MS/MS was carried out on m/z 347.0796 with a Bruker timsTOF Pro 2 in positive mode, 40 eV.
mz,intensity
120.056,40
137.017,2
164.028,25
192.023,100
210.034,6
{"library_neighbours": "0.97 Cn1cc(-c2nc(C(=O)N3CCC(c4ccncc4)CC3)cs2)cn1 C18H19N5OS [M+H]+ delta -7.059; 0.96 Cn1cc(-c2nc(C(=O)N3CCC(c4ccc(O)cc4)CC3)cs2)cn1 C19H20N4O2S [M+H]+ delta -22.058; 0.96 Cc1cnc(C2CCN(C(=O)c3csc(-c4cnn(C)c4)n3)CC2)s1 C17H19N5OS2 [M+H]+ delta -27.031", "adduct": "[M+H]+", "formula": "C13H13F3N4O2S", "precursor_ion": "C13H14F3N4O2S+", "smiles": "c1c(-c2nc(C(=O)N3CC(OC)(C(F)(F)F)C3)cs2)cnn1C"}
